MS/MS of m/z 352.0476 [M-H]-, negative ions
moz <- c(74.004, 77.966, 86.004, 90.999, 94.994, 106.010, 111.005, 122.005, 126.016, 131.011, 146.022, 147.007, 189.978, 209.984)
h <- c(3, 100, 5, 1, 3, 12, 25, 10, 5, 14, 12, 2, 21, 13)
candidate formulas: C11H9ClFN9O2 (-0.8 ppm), C13H14F3NO5S (+1.1 ppm), C14H8ClN9O (+2.4 ppm), C9H14F3NO10 (-6.0 ppm), C9H16ClF3N3O4P (+8.4 ppm); 119 CHNOPSFCl formulas within 10 ppm
formula: C13H14F3NO5S
smiles: O=C(O)C1(CNS(=O)(=O)c2cc(F)c(F)cc2F)CCOCC1
instrument: Bruker timsTOF Pro 2
collision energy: 60 eV
ccs: 169.3
